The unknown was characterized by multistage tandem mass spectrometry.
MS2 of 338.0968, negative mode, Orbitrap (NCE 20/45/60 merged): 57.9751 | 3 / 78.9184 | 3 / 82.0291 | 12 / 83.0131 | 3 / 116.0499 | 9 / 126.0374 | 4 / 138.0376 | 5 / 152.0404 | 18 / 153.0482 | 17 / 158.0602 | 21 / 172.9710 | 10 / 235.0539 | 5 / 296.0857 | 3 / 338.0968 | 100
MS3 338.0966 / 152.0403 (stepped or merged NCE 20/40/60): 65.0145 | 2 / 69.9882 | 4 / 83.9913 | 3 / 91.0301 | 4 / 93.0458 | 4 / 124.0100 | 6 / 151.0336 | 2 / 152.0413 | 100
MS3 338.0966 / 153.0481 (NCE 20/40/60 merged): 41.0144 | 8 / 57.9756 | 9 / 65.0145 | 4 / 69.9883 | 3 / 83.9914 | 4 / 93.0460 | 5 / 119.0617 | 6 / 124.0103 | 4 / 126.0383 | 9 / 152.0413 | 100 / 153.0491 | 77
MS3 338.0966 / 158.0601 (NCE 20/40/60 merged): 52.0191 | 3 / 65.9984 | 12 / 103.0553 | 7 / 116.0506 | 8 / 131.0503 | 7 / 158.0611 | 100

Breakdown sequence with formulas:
C18H16N3O2S-, minus C11H8NO2 gives C7H8N2S-
C18H16N3O2S-, minus C11H7NO2 gives C7H9N2S-
C18H16N3O2S-, minus C8H8N2OS gives C10H8NO-
1. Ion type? [M-H]-
2. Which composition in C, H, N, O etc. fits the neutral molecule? C18H17N3O2S
3. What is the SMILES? Cc1onc(-c2ccccc2)c1C(=O)Nc1nc2c(s1)CCCC2
